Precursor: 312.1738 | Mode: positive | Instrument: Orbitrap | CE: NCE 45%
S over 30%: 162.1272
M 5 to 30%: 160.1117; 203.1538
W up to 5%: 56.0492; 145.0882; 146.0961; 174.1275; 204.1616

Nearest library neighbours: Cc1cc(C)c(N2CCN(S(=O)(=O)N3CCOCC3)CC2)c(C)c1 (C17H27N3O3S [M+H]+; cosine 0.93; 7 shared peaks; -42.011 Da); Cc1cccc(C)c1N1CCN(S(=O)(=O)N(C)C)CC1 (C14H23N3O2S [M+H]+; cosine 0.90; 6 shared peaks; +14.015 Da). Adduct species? [M+H]+. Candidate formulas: C15H25N3O2S (-0.7 ppm), C23H21N (-2.8 ppm), C8H22FN9OS (+4.2 ppm); 13 CHNOPSFCl formulas within 5 ppm. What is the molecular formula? C15H25N3O2S. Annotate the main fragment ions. 203.1538 C13H19N2+, 162.1272 C11H16N+, 160.1117 C11H14N+. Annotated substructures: aniline nitrogen; sulfonamide; benzene ring; piperazine. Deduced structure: Cc1cc(C)c(N2CCN(S(=O)(=O)N(C)C)CC2)c(C)c1.
